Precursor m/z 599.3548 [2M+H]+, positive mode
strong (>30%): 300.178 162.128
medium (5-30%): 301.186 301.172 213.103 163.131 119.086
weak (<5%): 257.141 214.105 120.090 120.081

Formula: C16H21N5O
Rdbe: 9
Smiles: Cc1ccc(C)c(CN(C)Cc2nnc3n2CCNC3=O)c1
Instrument: Bruker timsTOF Pro 2
Collision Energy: 40 eV
Ccs: 236.0
